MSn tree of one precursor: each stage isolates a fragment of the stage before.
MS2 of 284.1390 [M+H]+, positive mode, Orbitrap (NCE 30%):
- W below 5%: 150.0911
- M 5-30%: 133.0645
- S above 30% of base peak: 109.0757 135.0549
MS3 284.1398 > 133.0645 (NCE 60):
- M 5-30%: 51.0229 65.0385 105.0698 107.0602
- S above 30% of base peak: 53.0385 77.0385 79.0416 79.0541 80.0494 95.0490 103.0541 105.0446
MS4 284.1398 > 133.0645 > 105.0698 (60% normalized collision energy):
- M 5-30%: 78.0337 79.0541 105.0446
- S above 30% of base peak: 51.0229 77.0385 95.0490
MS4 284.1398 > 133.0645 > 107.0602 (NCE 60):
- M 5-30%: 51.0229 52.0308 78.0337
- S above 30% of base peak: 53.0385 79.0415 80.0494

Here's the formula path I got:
C16H18N3O2+ -(C7H9N3O)-> C9H9O+ -(CO)-> C8H9+
FORMULA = C16H17N3O2
SMILES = Cc1cnccc1NC(=O)NC1c2ccccc2CC1O
